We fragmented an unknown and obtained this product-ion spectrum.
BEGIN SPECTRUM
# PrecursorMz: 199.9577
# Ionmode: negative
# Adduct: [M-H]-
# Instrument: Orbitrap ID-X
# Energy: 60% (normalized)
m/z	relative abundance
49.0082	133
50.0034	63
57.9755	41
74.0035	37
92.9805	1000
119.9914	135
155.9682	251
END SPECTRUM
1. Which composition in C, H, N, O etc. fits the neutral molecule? C7H4ClNO2S
2. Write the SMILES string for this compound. O=C(O)c1cc2cc(Cl)sc2[nH]1
